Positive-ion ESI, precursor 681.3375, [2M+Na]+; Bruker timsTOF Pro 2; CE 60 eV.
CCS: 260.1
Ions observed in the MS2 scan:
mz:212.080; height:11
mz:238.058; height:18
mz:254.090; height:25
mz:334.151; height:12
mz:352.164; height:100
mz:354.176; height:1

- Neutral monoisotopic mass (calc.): 329.1739
- Top-ranked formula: C18H23N3O3
- functional_groups: amide; alcohol; benzene ring; imidazole
- SMILES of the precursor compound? Cc1c[nH]c(=O)n1-c1cccc(NC(=O)CC2(O)CCCCC2)c1
- Identify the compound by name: 2-(1-hydroxycyclohexyl)-N-[3-(5-methyl-2-oxo-2,3-dihydro-1H-imidazol-1-yl)phenyl]acetamide
